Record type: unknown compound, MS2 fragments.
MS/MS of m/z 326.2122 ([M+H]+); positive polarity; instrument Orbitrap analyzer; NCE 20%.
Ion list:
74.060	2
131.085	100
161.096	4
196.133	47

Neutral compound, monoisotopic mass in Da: 325.2042. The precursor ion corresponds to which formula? C21H28NO2+. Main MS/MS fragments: 196.133 C11H18NO2+, 161.096 C11H13O+, 131.085 C10H11+. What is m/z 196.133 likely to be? C11H18NO2+. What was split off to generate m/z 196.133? C10H10. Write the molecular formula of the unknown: C21H27NO2. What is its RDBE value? 9. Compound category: Benzenoids / Tetralins. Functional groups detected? alcohol, secondary amine, benzene ring. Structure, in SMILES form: CCc1ccccc1OCC(O)CNC1CCCc2ccccc21.
